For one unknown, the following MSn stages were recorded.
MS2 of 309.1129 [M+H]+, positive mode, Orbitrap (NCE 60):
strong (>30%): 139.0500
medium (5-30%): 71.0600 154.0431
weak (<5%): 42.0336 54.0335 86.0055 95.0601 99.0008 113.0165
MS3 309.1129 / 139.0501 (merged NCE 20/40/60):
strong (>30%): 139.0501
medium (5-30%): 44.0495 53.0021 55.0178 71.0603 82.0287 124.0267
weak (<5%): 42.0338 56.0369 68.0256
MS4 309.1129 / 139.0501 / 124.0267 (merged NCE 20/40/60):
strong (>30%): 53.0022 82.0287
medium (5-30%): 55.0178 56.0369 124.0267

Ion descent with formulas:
C12H17N6O2S+, minus C6H10N4S gives C6H7N2O2+, minus CH3 gives C5H4N2O2+
Chemical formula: C12H16N6O2S. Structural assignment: COc1nn(C)cc1C(=O)NC1CN(c2nnc(C)s2)C1.
